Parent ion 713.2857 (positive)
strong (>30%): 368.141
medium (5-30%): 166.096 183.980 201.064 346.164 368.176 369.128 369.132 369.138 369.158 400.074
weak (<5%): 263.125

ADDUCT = [2M+Na]+
FORMULA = C18H20FN3O3
RDBE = 10
SMILES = Cn1nc2c(cc1=O)CN(C(=O)CCCc1ccc(O)c(F)c1)CC2
INSTRUMENT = Bruker timsTOF Pro 2
COLLISION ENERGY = 60 eV
CCS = 248.0
